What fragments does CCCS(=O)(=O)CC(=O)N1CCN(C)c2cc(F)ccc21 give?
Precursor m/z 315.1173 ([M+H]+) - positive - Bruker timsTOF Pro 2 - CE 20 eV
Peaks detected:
315.1179   968
208.1012   1000
179.0982   56
167.0982   380
166.0905   634
165.0831   23
151.0670   24
CCS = 165.8
